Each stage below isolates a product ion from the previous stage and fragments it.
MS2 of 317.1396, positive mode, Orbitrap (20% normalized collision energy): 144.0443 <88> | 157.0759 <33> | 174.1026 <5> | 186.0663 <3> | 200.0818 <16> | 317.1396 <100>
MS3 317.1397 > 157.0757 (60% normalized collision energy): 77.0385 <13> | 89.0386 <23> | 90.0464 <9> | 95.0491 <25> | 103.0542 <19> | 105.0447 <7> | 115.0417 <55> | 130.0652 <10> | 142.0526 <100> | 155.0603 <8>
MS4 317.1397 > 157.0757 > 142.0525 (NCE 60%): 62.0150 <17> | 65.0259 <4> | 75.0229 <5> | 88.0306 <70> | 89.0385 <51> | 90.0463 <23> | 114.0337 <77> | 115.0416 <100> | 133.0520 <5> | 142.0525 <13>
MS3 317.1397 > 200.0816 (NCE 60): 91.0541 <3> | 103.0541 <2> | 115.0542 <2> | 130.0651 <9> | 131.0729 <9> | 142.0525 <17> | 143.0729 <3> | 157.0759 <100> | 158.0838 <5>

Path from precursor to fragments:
C19H17N4O+ -(C9H8N2O)-> C10H9N2+ -(CH3)-> C9H6N2+
C19H17N4O+ -(C8H7N)-> C11H10N3O+
ADDUCT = [M+H]+
FORMULA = C19H16N4O
SMILES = Cn1cc(C=NNC(=O)c2cccc3cc[nH]c23)c2ccccc21
NAME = 1h-indole-7-carboxylic acid,[(1-methyl-1h-indol-3-yl)methylene]hydrazide
